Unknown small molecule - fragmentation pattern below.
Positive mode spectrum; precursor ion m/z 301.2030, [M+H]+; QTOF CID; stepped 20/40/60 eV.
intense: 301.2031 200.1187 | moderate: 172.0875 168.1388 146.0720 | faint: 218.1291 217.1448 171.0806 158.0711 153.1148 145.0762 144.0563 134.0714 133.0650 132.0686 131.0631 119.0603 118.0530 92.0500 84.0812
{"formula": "C17H24N4O", "smiles": "CC(C)(C)C(=O)NC1CCCN(c2nc3ccccc3[nH]2)C1"}
